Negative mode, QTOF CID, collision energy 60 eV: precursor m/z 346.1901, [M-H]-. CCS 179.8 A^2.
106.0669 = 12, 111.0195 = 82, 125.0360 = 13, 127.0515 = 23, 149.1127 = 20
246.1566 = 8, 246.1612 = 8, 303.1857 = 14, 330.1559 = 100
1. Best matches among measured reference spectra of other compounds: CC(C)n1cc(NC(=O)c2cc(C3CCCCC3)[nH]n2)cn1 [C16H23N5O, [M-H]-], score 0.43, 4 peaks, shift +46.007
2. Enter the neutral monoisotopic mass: 347.1957
3. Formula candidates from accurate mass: C17H25N5O3 (+4.7 ppm), C15H27F2N5S (+5.3 ppm), C14H26F5N3O (-6.4 ppm), C16H29NO7 (+8.6 ppm), C9H24F3N9O2 (-9.0 ppm); 25 CHNOPSFCl formulas within 10 ppm
4. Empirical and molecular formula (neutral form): C17H25N5O3
5. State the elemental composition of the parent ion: C17H24N5O3-
6. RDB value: 8
7. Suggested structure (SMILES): Cc1nn(C)c(C)c1C1C(CN2C(=O)NC(C)(C)C2=O)CC(=O)N1C
